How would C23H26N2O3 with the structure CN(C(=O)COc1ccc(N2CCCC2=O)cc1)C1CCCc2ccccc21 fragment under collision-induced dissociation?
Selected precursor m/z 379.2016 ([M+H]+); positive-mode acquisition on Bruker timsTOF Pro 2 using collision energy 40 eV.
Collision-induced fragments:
249.1240:113 218.0819:106 190.0870:373 177.0791:555 176.0713:314 162.0920:138 160.0761:39 131.0860:999 129.0700:28 122.0605:158 116.0622:21 91.0545:97
